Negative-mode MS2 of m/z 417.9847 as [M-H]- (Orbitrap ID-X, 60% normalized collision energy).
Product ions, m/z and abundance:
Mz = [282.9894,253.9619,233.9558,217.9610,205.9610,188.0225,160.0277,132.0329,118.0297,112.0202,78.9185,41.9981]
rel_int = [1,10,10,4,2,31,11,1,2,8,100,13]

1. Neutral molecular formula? C17H11BrFN3O4
2. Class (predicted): Benzenoids > Benzene and substituted derivatives > Halobenzenes
3. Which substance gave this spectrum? Ranirestat
4. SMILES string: O=C1CC2(C(=O)N1)C(=O)N(Cc1ccc(Br)cc1F)C(=O)c1cccn12
